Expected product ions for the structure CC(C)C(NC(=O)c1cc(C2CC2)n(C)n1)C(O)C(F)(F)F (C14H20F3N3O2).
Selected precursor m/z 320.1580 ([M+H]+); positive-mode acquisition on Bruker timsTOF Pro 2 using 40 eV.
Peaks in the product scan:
95.0610 80
122.0843 17
123.0925 100
138.0669 13
149.0718 37
166.0984 20
292.1274 24
320.1588 42
